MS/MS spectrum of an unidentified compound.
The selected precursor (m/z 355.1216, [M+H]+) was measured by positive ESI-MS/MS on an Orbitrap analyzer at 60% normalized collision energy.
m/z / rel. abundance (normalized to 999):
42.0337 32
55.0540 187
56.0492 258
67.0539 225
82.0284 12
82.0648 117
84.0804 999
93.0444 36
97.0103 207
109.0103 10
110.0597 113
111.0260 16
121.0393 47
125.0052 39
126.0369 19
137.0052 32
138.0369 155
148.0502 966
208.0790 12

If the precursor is [M+H]+, then M = 355.1216 - 1.0073 = 354.1143 Da.
5 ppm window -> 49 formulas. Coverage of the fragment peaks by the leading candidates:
C13H18F4N4OS +1.6 ppm, 100%
C18H18N4O2S -2.0 ppm, 100%
C11H15FN10OS +2.3 ppm, 100%
C9H20FN8O2PS -2.4 ppm, 100%
Candidate C18H18N4O2S preferred (-2.0 ppm, RDBE 12); candidates such as C13H18F4N4OS achieve the same coverage only with more heteroatom kinds.
Observed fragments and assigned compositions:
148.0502 C7H6N3O+, loss of C11H13NOS
97.0103 C5H5S+, loss of C13H14N4O2
84.0804 C5H10N+, loss of C13H9N3O2S; tetrahydropyridinium (piperidine type)
67.0539 C5H7+, loss of C13H12N4O2S
56.0492 C3H6N+, loss of C15H13N3O2S
Suggested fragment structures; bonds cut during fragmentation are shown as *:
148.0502 *n1cnc2ncccc2c1=O
97.0103 *Cc1cccs1
84.0804 *C1CCN(*)CC1
What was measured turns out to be O=C(Cc1cccs1)N1CCC(n2cnc3ncccc3c2=O)CC1, i.e. C18H18N4O2S.
